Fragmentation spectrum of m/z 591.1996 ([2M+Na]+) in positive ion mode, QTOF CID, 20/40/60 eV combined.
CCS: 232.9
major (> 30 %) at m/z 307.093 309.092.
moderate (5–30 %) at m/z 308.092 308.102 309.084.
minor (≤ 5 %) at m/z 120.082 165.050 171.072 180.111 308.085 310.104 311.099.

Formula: C12H17ClN4O2
Fragments: 307.093 C12H17ClN4NaO2+
Smiles: CN(C)C(=O)N1CCN(C(=O)c2cc(Cl)c[nH]2)CC1
